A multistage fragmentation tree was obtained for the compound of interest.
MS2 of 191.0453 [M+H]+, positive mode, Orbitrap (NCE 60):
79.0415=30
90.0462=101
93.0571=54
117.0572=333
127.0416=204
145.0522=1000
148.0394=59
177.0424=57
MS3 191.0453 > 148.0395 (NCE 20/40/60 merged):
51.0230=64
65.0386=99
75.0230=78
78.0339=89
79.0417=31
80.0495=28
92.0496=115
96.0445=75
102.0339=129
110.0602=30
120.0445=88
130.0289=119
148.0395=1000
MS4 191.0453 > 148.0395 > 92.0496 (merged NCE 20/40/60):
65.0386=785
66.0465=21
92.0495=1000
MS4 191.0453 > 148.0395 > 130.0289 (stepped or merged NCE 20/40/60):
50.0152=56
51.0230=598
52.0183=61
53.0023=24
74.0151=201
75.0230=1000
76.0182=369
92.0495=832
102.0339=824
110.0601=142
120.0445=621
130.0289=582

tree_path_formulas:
C9H7N2O3+ -(CHNO)-> C8H6NO2+ -(C2O2)-> C6H6N+
C9H7N2O3+ -(CHNO)-> C8H6NO2+ -(H2O)-> C8H4NO+
- Molecular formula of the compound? C9H6N2O3
- SMILES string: O=[N+]([O-])c1ccc(O)c2ncccc12
- Name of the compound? Nitroxoline
